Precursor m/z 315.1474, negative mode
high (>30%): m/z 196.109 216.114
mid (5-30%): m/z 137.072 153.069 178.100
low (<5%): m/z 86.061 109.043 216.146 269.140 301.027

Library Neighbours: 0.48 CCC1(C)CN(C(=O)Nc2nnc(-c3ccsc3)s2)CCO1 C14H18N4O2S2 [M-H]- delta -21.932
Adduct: [M+HCOO]-
Candidate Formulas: C12H19FN4O2 (0.0 ppm), C14H23ClN2O (-2.6 ppm), C7H20ClFN8 (+3.1 ppm), C11H24ClFN2O2 (-6.8 ppm); 16 CHNOPSFCl formulas within 10 ppm
Formula: C12H19FN4O2
Groups: amide, tertiary amine, nitrile, pyrrolidine
Smiles: CCN(CCC#N)C(=O)CN1CC(F)CC1C(N)=O
Instrument: Bruker timsTOF Pro 2
Collision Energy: 20/40/60 eV combined
Ccs: 167.8
